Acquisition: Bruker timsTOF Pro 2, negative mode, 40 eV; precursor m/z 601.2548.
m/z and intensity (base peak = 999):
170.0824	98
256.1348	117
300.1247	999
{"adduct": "[2M-H]-", "formula": "C17H19NO4", "smiles": "O=C(C1Cc2ccccc21)N1CC2COCCC2(C(=O)O)C1", "name": "(3aS,7aS)-2-{bicyclo[4.2.0]octa-1,3,5-triene-7-carbonyl}-octahydropyrano[3,4-c]pyrrole-7a-carboxylic acid"}
